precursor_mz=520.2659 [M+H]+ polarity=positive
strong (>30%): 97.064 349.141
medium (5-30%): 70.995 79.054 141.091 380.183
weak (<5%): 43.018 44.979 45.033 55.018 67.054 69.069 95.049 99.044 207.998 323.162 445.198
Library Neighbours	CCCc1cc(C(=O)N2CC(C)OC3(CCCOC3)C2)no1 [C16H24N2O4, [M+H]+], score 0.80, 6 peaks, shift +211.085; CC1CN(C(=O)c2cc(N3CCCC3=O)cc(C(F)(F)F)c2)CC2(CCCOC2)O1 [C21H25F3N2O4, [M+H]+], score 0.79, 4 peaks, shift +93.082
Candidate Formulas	C27H33N7O4 (-1.5 ppm), C26H41Cl2F2N3O (-1.6 ppm), C35H34FNO2 (+2.4 ppm), C21H46ClN3O5S2 (+3.6 ppm); 108 CHNOPSFCl formulas within 5 ppm
Formula	C27H33N7O4
Class	Benzene and substituted derivatives / N-phenylureas
Smiles	CNC(=O)Nc1ccc(-c2nc(N3CC4CCC(C3)O4)c3cnn(C4CCC5(CC4)OCCO5)c3n2)cc1
Instrument	Orbitrap ID-X
Collision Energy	60% (normalized)
